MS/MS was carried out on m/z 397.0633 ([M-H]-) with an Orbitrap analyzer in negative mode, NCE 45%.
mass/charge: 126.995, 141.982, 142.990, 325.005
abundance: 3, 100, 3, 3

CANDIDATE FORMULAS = C17H19ClN2O5S (+0.6 ppm), C13H22Cl2F2O7 (-1.2 ppm), C20H12F2N2O5 (-2.1 ppm), C17H12FN6O3P (+3.3 ppm), C18H20ClO6P (+5.0 ppm); 115 CHNOPSFCl formulas within 5 ppm
FORMULA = C17H19ClN2O5S
GROUPS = amide, methoxy, sulfonamide, benzene ring, pyridine, aryl chloride
SMILES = O(C)CC(C)Oc1ccc(Cl)cc1S(=O)(=O)NC(=O)c1ccnc(C)c1
